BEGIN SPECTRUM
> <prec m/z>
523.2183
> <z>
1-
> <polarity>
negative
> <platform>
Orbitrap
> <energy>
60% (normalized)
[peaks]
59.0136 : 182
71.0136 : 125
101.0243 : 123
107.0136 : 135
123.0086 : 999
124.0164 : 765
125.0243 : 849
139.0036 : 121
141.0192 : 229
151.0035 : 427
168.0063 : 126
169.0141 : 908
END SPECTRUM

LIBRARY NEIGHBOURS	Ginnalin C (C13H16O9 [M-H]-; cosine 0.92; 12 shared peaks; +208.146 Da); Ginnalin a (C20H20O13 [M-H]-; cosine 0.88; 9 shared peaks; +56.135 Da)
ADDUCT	[M-H]-
CANDIDATE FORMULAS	C26H36O11 (-0.4 ppm), C21H33N8O6P (-0.9 ppm), C20H40ClF2N2O7P (+5.0 ppm); 183 CHNOPSFCl formulas within 5 ppm
FORMULA	C26H36O11
RDBE	9
CLASS	Fatty Acyls / Fatty acyl glycosides
SMILES	CC1=CC(=O)CC(C)(C)C1CCC(C)OC1OC(COC(=O)c2cc(O)c(O)c(O)c2)C(O)C(O)C1O
